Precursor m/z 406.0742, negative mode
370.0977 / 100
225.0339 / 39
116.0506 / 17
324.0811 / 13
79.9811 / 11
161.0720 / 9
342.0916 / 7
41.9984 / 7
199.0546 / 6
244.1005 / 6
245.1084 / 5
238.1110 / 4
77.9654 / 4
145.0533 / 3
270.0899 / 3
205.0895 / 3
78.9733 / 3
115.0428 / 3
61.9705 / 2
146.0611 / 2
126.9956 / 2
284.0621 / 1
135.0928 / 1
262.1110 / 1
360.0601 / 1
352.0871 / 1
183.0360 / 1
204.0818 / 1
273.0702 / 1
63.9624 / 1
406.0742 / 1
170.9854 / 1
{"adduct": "[M+Cl]-", "neutral_mass": "371.1052", "formula": "C17H17N5O3S", "precursor_ion": "C17H17ClN5O3S-", "groups": "amide; sulfonamide; benzene ring", "smiles": "Cc1cc(S(N)(=O)=O)cc(NC(=O)c2cccc(-n3ccnn3)c2)c1C", "instrument": "Orbitrap ID-X, MSn scans merged into one pseudo-MS2", "collision_energy": "NCE 15/20/40/60 merged"}
